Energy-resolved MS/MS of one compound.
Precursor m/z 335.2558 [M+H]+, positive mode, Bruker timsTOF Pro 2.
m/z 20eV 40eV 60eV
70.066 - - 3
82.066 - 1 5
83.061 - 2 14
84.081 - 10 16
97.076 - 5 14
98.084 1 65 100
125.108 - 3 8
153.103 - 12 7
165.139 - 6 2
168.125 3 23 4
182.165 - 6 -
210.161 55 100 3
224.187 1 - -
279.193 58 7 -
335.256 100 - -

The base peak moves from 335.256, C17H31N6O+, at the lowest energy to 98.084, C5H10N2+, at the highest.
FORMULA	C17H30N6O
SMILES	C1CN(Cc2ncnn2C(C)(C)C)CCN1C1CCCCNC1=O
